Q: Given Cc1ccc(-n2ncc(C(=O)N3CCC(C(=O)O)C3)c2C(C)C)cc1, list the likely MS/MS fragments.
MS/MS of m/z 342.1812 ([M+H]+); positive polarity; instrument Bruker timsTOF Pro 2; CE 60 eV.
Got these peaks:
strong (>30%): 91.0552 [C7H7+] 118.0659 211.0871 [C13H11N2O+]
medium (5-30%): 105.0712 130.0661 142.0649 [C10H8N+] 144.0812 156.0813 157.0762 [C10H9N2+] 157.0889 158.0610 158.0971 159.0689 159.0922 [C10H11N2+] 169.0761 [C11H9N2+] 183.0923 [C12H11N2+] 185.0726 [C11H9N2O+] 185.1073 [C12H13N2+] 197.0716 [C12H9N2O+] 227.1187 [C14H15N2O+]
CCS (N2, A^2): 184.9
